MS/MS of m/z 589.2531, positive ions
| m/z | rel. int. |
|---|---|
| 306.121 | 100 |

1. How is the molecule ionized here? [2M+Na]+
2. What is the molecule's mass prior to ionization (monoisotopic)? 283.1321
3. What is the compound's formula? C16H17N3O2
4. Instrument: Bruker timsTOF Pro 2
5. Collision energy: 20 eV
6. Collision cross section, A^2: 237.1
